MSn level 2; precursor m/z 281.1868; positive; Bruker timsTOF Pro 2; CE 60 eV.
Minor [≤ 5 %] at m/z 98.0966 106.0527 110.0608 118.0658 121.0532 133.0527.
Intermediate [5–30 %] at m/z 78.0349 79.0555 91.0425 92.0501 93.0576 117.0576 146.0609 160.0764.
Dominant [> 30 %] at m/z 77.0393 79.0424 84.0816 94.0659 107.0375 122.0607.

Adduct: [M+H]+
Formula: C15H24N2O3
Smiles: COCC1CN(Cc2cccc(OC)n2)CC(C)(C)O1
Name: 6-(methoxymethyl)-4-[(6-methoxypyridin-2-yl)methyl]-2,2-dimethylmorpholine
